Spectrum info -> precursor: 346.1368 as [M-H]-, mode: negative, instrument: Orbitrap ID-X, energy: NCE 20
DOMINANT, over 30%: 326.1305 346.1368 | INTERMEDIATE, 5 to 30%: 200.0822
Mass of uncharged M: 347.1445. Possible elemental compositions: C12H21N5O7 (-0.1 ppm), C18H19F2N3O2 (-1.3 ppm), C13H22FN5O3S (+3.9 ppm); 33 CHNOPSFCl formulas within 5 ppm. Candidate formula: C18H19F2N3O2. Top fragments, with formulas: 326.1305 C18H17FN3O2-, 200.0822 C11H10N3O-. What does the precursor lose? FH (hydrogen fluoride) to 326.1305. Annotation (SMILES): O=C(Nc1cccc(Cn2cccnc2=O)c1)C1CCCC(F)(F)C1.
